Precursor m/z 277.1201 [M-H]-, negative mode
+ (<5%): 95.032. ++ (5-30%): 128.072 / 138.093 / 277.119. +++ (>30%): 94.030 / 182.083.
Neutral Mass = 278.1267
Candidate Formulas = C11H19FN2O5 (-1.5 ppm), C14H18N2O4 (+2.6 ppm), C14H19ClN4 (-8.8 ppm); 20 CHNOPSFCl formulas within 10 ppm
Formula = C14H18N2O4
Fragments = 182.083 C9H12NO3-, 138.093 C8H12NO-, 128.072 C6H10NO2-, 94.030 C5H4NO-
Smiles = O=C(O)C1CCCN(C(=O)CCn2ccccc2=O)C1
Instrument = Bruker timsTOF Pro 2
Collision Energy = 20/40/60 eV combined
Ccs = 173.3
